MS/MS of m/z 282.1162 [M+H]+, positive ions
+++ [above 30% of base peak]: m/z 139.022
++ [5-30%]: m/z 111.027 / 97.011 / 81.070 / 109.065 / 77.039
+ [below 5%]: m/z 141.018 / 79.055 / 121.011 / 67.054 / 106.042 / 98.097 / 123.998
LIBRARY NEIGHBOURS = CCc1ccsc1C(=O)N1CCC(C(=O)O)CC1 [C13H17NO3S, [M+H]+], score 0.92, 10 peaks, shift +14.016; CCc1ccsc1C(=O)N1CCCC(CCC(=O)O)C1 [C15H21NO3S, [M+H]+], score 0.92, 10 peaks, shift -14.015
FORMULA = C14H19NO3S
PRECURSOR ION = C14H20NO3S+
FRAGMENTS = 139.022 C7H7OS+; 111.027 C6H7S+; 97.011 C5H5S+
SMILES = CCc1ccsc1C(=O)NC1CCCCC1C(=O)O
INSTRUMENT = Bruker timsTOF Pro 2
COLLISION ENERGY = 40 eV
CCS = 161.8
